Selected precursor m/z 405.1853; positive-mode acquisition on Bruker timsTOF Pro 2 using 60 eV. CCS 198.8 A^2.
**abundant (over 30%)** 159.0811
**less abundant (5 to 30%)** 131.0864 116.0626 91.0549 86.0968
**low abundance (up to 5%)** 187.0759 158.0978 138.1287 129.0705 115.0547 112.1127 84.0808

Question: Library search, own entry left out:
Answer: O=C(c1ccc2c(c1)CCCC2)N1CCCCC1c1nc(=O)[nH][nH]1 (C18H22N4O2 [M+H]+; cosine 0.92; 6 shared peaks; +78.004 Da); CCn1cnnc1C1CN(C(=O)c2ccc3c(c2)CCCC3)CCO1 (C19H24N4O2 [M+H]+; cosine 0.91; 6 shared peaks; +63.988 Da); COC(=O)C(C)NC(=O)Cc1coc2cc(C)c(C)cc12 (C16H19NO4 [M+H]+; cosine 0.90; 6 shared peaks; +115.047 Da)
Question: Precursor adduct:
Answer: [M+H]+
Question: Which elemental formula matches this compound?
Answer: C21H28N2O4S
Question: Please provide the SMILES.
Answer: Cc1ccc2c(CC(=O)NC3CS(=O)(=O)CC3N3CCCCC3)coc2c1C
